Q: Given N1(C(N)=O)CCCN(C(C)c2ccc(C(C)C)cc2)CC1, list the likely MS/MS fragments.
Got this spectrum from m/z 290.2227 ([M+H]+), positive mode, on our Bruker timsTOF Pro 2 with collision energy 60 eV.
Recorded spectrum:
117.0705;100 C9H9+
105.0704;68 C8H9+
91.0550;48 C7H7+
101.1080;43 C5H13N2+
119.0864;39 C9H11+
132.0938;30 C10H12+
147.1173;19 C11H15+
103.0549;17 C8H7+
